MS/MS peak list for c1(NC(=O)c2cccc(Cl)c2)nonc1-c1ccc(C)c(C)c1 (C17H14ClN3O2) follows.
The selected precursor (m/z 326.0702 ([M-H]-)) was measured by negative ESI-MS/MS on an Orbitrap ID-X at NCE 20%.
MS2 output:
M/Z | norm. int. | Annotation
41.998 | 62 | CNO-
151.006 | 15 | 
179.001 | 18 | 
194.996 | 100 | 
326.069 | 52 | C17H13ClN3O2-
